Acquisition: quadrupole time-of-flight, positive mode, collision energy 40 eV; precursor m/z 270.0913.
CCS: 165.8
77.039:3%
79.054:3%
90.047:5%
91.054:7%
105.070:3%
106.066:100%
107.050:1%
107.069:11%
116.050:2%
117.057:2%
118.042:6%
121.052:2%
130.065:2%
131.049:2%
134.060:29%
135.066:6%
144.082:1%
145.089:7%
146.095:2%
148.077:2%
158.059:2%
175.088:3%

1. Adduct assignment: [M+H]+
2. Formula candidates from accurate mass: C11H12F5NO (+0.4 ppm), C9H9F2N7O (+1.3 ppm), C11H15N3O3S (+2.3 ppm); 26 CHNOPSFCl formulas within 10 ppm
3. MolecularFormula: C11H15N3O3S
4. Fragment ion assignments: 134.060 C8H8NO+; 106.066 C7H8N+; 91.054 C7H7+
5. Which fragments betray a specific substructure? 91.054 = benzyl/tropylium; 77.039 = phenyl
6. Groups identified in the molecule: amide; sulfonamide; benzene ring
7. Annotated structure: NC(=O)c1ccc(CN(C2CC2)S(N)(=O)=O)cc1
8. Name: 4-{[cyclopropyl(sulfamoyl)amino]methyl}benzamide
